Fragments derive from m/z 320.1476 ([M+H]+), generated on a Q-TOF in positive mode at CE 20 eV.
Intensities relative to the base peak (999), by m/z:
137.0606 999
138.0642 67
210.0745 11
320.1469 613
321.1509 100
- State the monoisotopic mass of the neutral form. 319.1395
- Identify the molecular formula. C15H20F3NO3
- Any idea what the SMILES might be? CCCc1occc1C(=O)N1CCC(OC)(C(F)(F)F)CC1
- Name: 4-methoxy-1-(2-propylfuran-3-carbonyl)-4-(trifluoromethyl)piperidine
